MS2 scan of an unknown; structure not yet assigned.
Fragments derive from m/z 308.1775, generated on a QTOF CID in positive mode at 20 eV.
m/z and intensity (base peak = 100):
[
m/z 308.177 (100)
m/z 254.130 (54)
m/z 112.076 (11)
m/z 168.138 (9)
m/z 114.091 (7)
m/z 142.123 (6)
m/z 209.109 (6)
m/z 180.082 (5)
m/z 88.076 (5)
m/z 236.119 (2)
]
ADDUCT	[M+H]+
NEUTRAL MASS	307.1696
PRECURSOR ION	C16H23FN3O2+
FRAGMENTS	254.130 C12H17FN3O2+, 168.138 C10H18NO+, 112.076 C6H10NO+
FORMULA	C16H22FN3O2
RDBE	7
GROUPS	amide; tertiary amine; pyridine; morpholine; aryl fluoride
SMILES	CN1CCOC(CN(CC2CC2)C(=O)c2ccc(F)cn2)C1
